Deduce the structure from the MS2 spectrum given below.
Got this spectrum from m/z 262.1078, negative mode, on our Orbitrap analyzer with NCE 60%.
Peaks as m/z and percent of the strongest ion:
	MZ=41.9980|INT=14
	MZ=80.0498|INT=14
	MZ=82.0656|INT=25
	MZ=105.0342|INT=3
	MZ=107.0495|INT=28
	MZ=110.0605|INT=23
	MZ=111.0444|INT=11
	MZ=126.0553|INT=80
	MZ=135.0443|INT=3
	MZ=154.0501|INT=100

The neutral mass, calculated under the [M-H]- assumption, is 262.1078 + 1.0073 = 263.1151 Da.
Formula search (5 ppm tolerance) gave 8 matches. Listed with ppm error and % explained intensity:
C8H18N5O3P +1.3 ppm, 100%
C12H19F2NOS -1.8 ppm, 69%
C14H17NO4 -2.6 ppm, 100%
C7H14FN7O3 +3.3 ppm, 100%
Result: C14H17NO4 (-2.6 ppm, RDBE 7). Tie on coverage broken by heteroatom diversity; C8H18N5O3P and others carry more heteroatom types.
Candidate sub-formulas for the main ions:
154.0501 C7H8NO3-, loss of C7H8O
126.0553 C6H8NO2-, loss of C8H8O2
111.0444 C6H7O2-, loss of C8H9NO2
110.0605 C6H8NO-, loss of C8H8O3
107.0495 C7H7O-, loss of C7H9NO3
105.0342 C7H5O-, loss of C7H11NO3
82.0656 C5H8N-, loss of C9H8O4
80.0498 C5H6N-, loss of C9H10O4
41.9980 CNO-, loss of C13H16O3; cyanate
Parts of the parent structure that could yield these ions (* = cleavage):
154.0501 *C(=O)N1CCCCC1C(=O)O
126.0553 *N1CCCCC1C(=O)O
111.0444 *CCCCC(*)C(=O)O
107.0495 *OCc1ccccc1
Class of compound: Benzene and substituted derivatives
Answer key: (S)-1-N-Cbz-Pipecolinic acid (C14H17NO4); SMILES O=C(O)C1CCCCN1C(=O)OCc1ccccc1
